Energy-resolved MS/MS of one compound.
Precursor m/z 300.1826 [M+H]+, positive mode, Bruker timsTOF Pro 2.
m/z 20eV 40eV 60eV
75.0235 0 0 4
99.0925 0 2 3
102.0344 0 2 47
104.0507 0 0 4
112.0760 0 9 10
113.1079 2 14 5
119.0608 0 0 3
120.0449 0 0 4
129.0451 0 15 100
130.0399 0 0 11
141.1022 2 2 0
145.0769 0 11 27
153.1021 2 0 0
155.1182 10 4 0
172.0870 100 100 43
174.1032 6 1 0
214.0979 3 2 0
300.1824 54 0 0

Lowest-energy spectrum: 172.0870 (C10H10N3+) on top. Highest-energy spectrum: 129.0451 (C8H5N2+) on top.
- Fragment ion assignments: 172.0870 C10H10N3+, 129.0451 C8H5N2+, 113.1079 C6H13N2+, 112.0760 C6H10NO+
- Give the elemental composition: C16H21N5O
- 2D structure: CC(=O)N1CCN(CCNc2cnc3ccccc3n2)CC1
